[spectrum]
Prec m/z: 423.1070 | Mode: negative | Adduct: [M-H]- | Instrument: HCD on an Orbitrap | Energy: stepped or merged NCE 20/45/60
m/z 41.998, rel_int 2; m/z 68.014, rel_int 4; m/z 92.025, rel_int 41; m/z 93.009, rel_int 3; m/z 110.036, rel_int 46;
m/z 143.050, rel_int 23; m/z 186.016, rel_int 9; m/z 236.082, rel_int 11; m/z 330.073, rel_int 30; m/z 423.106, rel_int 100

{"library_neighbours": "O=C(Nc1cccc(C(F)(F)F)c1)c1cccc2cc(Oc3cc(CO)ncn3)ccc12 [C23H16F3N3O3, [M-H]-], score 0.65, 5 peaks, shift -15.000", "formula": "C22H15F3N4O2", "diagnostic_ions": "41.998 = cyanate", "groups": "amide, benzene ring, pyrimidine, trifluoromethyl", "smiles": "Nc1nccc(Oc2ccc3c(C(=O)Nc4cccc(C(F)(F)F)c4)cccc3c2)n1"}
